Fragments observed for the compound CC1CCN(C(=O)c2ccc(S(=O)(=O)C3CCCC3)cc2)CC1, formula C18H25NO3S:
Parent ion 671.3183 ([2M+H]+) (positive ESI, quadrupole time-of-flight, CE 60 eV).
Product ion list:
strong (>30%): 336.163 [C18H26NO3S+] 268.100 [C13H18NO3S+]
medium (5-30%): 203.132 [C13H17NO+]
weak (<5%): 237.058 [C12H13O3S+] 168.996 [C7H5O3S+] 270.095
